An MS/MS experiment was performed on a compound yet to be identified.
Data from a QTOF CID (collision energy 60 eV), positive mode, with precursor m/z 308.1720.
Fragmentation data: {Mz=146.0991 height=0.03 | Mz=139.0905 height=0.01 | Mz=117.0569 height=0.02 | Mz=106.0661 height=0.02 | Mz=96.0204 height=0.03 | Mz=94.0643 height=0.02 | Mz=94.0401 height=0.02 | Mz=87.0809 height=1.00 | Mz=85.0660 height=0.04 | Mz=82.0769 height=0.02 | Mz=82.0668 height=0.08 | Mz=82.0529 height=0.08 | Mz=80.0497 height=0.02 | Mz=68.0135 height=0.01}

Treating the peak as [M+H]+ leaves a neutral of 308.1720 - 1.0073 = 307.1647 Da.
Within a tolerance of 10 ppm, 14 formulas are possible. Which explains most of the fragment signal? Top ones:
C14H21N5O3 +0.9 ppm, 97%
C12H23F2N5S +1.6 ppm, 94%
C11H22FN5O4 -2.8 ppm, 99%
C12H26N3O4P -4.5 ppm, 95%
C12H20F3N5O +8.9 ppm, 100%
Fragment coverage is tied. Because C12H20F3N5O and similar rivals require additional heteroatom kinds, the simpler C14H21N5O3 is chosen (+0.9 ppm; RDBE 7).
Interpretation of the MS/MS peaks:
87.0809 C5H11O+, loss of C9H11N5O2
85.0660 C5H9O+, loss of C9H13N5O2
82.0529 C4H6N2+, loss of C10H16N3O3
Likely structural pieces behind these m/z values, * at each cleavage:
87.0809 *C(C)(CC)OC
85.0660 *C1CCOCC1
Everything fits 3-(2-methoxybutan-2-yl)-5-[1-(oxan-4-yl)-1H-1,2,3-triazol-4-yl]-1,2,4-oxadiazole, C14H21N5O3, SMILES C(C)C(C)(OC)c1noc(-c2cn(C3CCOCC3)nn2)n1.
